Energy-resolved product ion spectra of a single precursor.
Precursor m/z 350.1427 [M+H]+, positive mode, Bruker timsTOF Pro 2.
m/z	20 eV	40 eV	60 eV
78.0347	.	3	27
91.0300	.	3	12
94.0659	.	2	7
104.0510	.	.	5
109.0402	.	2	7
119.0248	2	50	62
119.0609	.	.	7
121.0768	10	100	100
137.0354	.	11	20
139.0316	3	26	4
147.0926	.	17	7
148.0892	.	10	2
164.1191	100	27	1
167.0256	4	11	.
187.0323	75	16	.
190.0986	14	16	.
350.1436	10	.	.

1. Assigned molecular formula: C16H17F2N5O2
2. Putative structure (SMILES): O=C(Nc1ccc(OC(F)F)nc1)N1CCN(c2ccccn2)CC1
